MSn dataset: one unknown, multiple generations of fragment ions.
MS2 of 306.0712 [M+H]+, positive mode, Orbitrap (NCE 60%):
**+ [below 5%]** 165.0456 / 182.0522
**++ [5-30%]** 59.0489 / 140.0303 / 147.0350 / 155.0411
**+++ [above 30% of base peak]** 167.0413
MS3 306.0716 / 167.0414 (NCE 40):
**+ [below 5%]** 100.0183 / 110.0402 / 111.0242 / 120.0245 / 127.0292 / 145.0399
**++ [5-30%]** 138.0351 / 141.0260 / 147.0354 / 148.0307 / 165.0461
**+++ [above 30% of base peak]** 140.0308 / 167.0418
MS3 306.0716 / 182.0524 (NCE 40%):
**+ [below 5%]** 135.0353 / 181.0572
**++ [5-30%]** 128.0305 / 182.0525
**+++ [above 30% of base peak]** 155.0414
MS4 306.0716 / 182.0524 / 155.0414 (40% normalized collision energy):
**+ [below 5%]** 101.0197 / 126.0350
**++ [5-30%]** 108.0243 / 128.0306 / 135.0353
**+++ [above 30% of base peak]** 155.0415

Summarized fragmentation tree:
C11H14F2N3O3S+, minus C3H9NO3S gives C8H5F2N2+
C11H14F2N3O3S+, minus C3H8O3S gives C8H6F2N3+, minus CHN gives C7H5F2N2+
Provide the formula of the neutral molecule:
C11H13F2N3O3S
Give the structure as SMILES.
c12nc(CNS(=O)(=O)CCOC)[nH]c1ccc(F)c2F
